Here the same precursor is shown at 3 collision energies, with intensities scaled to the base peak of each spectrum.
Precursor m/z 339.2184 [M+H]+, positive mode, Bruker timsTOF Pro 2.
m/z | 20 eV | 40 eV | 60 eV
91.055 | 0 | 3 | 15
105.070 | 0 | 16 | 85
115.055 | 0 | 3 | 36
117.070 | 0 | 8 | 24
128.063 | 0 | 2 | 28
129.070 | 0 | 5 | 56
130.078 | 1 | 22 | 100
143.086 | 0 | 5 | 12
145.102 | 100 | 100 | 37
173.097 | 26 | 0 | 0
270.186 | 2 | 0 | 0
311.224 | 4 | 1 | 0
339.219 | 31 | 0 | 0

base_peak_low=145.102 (C11H13+); base_peak_high=130.078 (C10H10+)
Q: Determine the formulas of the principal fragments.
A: 173.097 C12H13O+, 145.102 C11H13+, 143.086 C11H11+, 130.078 C10H10+, 129.070 C10H9+, 128.063 C10H8+, 117.070 C9H9+, 115.055 C9H7+
Q: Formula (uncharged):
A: C20H26N4O
Q: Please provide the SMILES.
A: O=C(N1CCC(Cn2cncn2)CC1)C1(c2cc(C)cc(C)c2)CC1
